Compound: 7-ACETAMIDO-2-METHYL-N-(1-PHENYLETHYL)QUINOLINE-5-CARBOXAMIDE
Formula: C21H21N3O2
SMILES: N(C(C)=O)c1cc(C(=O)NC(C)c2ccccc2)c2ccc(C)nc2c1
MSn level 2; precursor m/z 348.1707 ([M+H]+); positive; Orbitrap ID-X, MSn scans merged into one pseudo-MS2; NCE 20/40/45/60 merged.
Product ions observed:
105.0698 (18)[C8H9+] 142.0652 (10)[C10H8N+] 157.0762 (9)[C10H9N2+] 158.0840 (11)[C10H10N2+] 159.0917 (28)[C10H11N2+] 184.0870 (9)[C11H10N3+] 187.0867 (44)[C11H11N2O+] 188.0707 (15) 202.0977 (100)[C11H12N3O+] 203.0818 (33) 244.1082 (30)[C13H14N3O2+] 348.1705 (89)[C21H22N3O2+]
